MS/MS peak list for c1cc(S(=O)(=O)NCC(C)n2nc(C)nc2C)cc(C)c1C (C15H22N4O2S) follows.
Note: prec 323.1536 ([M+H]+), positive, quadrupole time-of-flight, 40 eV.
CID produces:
169.032	9%
133.077	3%
105.070	100%
103.054	5%
98.071	72%
79.054	7%
77.039	5%
